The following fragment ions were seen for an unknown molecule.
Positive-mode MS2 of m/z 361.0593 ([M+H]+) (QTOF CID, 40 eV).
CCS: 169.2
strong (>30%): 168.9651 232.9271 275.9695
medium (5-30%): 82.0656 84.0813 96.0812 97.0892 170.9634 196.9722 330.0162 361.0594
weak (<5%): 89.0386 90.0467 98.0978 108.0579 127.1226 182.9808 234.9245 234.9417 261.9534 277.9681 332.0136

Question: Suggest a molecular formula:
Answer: C14H21BrN2O2S
Question: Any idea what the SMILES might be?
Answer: CNCC1CCCN(S(=O)(=O)c2cccc(C)c2Br)C1
